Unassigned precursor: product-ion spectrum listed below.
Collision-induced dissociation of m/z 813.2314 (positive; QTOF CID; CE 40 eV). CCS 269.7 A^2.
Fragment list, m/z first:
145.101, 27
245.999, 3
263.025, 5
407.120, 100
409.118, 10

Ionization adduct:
[2M+H]+
From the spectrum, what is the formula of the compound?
C20H23ClN2O3S
Molecular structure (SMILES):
CN(C)S(=O)(=O)c1ccc(Cl)c(C(=O)NCC2CCCc3ccccc32)c1
